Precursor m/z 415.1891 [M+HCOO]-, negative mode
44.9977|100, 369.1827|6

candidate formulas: C20H31ClO4 (-0.5 ppm), C11H24F6N6O (-1.8 ppm), C19H23FN6O (-2.3 ppm), C13H28ClFN6O3 (+3.7 ppm), C18H30N2O4S (-4.7 ppm); 30 CHNOPSFCl formulas within 5 ppm
formula: C19H23FN6O
fragments: 369.1827 C19H22FN6O-
groups: urea; benzene ring; piperazine; aryl fluoride
smiles: CC1CN=C2C=C(N3CCN(C(=O)NCc4cccc(F)c4)CC3)N=CN21
name: N-[(3-FLUOROPHENYL)METHYL]-4-{3-METHYL-2H,3H-IMIDAZO[1,2-C]PYRIMIDIN-7-YL}PIPERAZINE-1-CARBOXAMIDE
instrument: Orbitrap ID-X
collision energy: 15% (normalized)
